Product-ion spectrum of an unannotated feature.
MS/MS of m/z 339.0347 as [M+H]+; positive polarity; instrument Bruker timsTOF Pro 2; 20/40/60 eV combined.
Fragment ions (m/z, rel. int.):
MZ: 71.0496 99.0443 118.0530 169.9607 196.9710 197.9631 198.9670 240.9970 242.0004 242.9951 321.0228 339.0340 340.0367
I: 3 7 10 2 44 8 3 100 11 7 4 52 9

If [M+H]+ is correct, the neutral compound is 339.0347 - 1.0073 = 338.0274 Da.
Allowing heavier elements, C14H15BrN2O3 fits at +2.4 ppm (RDBE 8).
Interpretation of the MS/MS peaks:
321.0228 C14H14BrN2O2+, loss of water (H2O)
240.9970 C9H10BrN2O+, loss of C5H6O2
196.9710 C7H6BrN2+, loss of C7H10O3
99.0443 C5H7O2+, loss of C9H9BrN2O
Each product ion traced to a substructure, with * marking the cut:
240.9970 *Nc1cc(Br)ccc1C1=NCCO1
99.0443 *C(=O)C1CCOC1
Annotation: O=C(Nc1cc(Br)ccc1C1=NCCO1)C1CCOC1, C14H15BrN2O3
